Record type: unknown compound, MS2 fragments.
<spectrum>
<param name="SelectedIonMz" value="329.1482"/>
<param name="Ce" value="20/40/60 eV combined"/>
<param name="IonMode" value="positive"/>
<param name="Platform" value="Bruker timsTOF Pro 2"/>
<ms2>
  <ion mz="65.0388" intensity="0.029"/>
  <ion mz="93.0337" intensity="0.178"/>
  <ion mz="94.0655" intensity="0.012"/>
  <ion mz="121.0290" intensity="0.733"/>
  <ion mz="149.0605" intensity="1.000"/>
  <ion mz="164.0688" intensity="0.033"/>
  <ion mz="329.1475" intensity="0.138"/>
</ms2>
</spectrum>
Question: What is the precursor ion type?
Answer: [M+H]+
Question: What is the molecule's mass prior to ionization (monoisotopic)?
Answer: 328.1399
Question: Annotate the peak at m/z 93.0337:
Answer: C6H5O+
Question: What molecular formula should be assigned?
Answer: C16H19F3N2O2
Question: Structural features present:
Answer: amide, secondary amine, benzene ring, piperidine, pyrrolidine, trifluoromethyl
Question: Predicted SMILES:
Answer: CCOc1ccc(C(=O)NCC23CNCC2(C(F)(F)F)C3)cc1
